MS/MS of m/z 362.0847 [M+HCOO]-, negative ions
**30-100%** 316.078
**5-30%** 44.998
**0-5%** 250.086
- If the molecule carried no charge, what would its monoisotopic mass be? 317.0863
- Formula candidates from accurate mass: C8H15F3N5O3P (+0.1 ppm), C17H13F2NO3 (+0.5 ppm), C12H16F5NOS (-2.5 ppm); 31 CHNOPSFCl formulas within 5 ppm
- Provide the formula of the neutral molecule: C17H13F2NO3
- Write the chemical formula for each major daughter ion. 316.078 C17H12F2NO3-, 44.998 CHO2-
- Which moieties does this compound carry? amide, benzene ring
- Any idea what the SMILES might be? O=C(NC1Cc2ccccc2C1)c1ccc2c(c1)OC(F)(F)O2
- Which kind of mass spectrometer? Orbitrap ID-X
- CE: 15% (normalized)
